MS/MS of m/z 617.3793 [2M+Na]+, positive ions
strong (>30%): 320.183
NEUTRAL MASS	297.1940
FORMULA	C16H27NO4
INSTRUMENT	Bruker timsTOF Pro 2
COLLISION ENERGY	60 eV
CCS	233.9
